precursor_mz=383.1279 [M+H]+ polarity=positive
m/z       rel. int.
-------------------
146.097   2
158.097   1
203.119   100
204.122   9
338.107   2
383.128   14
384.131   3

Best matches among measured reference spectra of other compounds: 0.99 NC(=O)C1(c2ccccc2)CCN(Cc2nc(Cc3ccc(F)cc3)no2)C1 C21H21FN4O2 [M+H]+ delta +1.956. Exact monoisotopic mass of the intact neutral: 382.1197. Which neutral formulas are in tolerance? C12H25F2O9P (+0.5 ppm), C16H12F2N10 (-2.2 ppm), C20H19ClN4O2 (+2.5 ppm), C14H20F2N2O8 (+4.8 ppm), C14H23F5O4S (-8.1 ppm); 147 CHNOPSFCl formulas within 10 ppm. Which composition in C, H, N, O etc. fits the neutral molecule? C20H19ClN4O2. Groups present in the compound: amide; tertiary amine; benzene ring; pyrrolidine; aryl chloride. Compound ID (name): 1-{[5-(3-chlorophenyl)-1,3,4-oxadiazol-2-yl]methyl}-3-phenylpyrrolidine-3-carboxamide. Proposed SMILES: C1CN(Cc2nnc(-c3cccc(Cl)c3)o2)CC1(C(N)=O)c1ccccc1. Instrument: Bruker timsTOF Pro 2. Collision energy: 20 eV. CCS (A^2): 197.3.
